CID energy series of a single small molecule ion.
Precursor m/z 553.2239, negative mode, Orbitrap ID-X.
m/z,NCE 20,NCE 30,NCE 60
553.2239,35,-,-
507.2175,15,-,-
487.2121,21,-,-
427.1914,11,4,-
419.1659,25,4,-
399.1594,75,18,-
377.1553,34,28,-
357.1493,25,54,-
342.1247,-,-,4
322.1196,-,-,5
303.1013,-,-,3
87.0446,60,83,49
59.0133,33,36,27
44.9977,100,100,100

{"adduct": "[M+HCOO]-", "fragments": "507.2175 C27H33F2O7-; 487.2121 C27H32FO7-; 87.0446 C4H7O2-; 59.0133 C2H3O2-; 44.9977 CHO2-", "formula": "C27H34F2O7", "smiles": "CCCC(=O)OC1(C(=O)COC(C)=O)CCC2C3CC(F)C4=CC(=O)C=CC4(C)C3(F)C(O)CC21C", "name": "difluprednate"}
